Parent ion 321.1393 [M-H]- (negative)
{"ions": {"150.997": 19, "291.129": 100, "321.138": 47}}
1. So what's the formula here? C15H22N4O2S
2. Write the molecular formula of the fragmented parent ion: C15H21N4O2S-
3. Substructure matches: tertiary amine; urea; pyrrolidine; thiazole
4. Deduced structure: CN1C2CCC1CN(C(=O)Nc1nc3c(s1)COCC3)CC2
5. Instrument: Bruker timsTOF Pro 2
6. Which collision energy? 20 eV
7. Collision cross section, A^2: 182.3
